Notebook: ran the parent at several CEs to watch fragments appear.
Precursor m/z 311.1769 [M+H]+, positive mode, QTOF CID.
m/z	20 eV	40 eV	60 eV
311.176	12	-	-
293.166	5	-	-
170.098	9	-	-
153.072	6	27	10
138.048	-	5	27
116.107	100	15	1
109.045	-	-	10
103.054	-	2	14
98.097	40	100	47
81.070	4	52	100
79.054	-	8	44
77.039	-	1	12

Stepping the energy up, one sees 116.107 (C6H14NO+) lose its lead to 81.070 (C6H9+).
1. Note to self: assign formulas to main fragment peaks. 153.072 C9H10FO+, 138.048 C8H7FO+, 116.107 C6H14NO+, 109.045 C7H6F+, 103.054 C8H7+, 98.097 C6H12N+, 81.070 C6H9+, 79.054 C6H7+
2. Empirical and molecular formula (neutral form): C16H23FN2O3
3. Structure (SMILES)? COc1cc(CCNC(=O)NC2CCCCC2O)ccc1F
